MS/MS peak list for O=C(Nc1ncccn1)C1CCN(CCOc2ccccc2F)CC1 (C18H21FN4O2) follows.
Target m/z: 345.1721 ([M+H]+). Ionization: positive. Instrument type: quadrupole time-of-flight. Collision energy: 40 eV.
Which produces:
strong (>30%): 250.124 [C14H17FNO2+]
medium (5-30%): 96.056 [C4H6N3+] 96.081 [C6H10N+] 111.105 [C7H13N+] 138.092 [C8H12NO+] 150.066 [C7H8N3O+] 222.129 [C13H17FNO+]
